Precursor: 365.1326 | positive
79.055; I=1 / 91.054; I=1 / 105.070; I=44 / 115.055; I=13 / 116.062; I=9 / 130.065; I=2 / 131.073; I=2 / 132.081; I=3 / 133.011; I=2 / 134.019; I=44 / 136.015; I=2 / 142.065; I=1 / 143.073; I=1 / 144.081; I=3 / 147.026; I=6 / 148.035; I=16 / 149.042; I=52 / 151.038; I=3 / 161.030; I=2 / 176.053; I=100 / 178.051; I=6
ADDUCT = [M+H]+
CANDIDATE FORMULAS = C21H20N2O2S (+2.1 ppm), C13H16N8O5 (+2.6 ppm), C22H21O3P (+6.8 ppm), C18H21F5S (-8.5 ppm), C16H25ClO7 (-9.8 ppm); 116 CHNOPSFCl formulas within 10 ppm
FORMULA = C21H20N2O2S
PRECURSOR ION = C21H21N2O2S+
FRAGMENTS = 176.053 C10H10NS+, 116.062 C9H8+, 115.055 C9H7+, 105.070 C8H9+
SMILES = Cc1ccc(-c2csc(=O)n2CC(=O)N2CCCc3ccccc32)cc1
INSTRUMENT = Bruker timsTOF Pro 2
COLLISION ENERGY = 60 eV
CCS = 176.5
